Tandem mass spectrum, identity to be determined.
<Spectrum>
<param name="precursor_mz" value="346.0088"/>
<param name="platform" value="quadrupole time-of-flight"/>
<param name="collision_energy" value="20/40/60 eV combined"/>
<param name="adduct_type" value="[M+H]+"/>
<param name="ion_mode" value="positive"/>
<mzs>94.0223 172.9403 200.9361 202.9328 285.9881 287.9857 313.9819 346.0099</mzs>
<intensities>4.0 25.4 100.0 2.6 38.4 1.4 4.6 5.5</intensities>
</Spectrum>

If [M+H]+ is correct, the neutral compound is 346.0088 - 1.0073 = 345.0015 Da.
Elemental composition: C13H13BrFNO4, +0.9 ppm, RDBE 7.
Candidate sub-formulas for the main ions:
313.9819 C12H10BrFNO3+, loss of methanol (CH4O)
285.9881 C11H10BrFNO2+, loss of C2H4O2
200.9361 C7H3BrFO+, loss of C6H11NO3
172.9403 C6H3BrF+, loss of C7H11NO4
94.0223 C6H3F+, loss of C7H11BrNO4
Matched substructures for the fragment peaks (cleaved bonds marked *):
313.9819 *C(=O)C1CC(O)CN1C(=O)c1cc(Br)ccc1F
285.9881 *C1CC(O)CN1C(=O)c1cc(Br)ccc1F
200.9361 *C(=O)c1cc(Br)ccc1F
172.9403 *c1cc(Br)ccc1F
The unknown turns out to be methyl (2S,4R)-1-(5-bromo-2-fluorobenzoyl)-4-hydroxypyrrolidine-2-carboxylate; its formula is C13H13BrFNO4 and its SMILES is N1(C(=O)c2cc(Br)ccc2F)CC(O)CC1C(=O)OC.
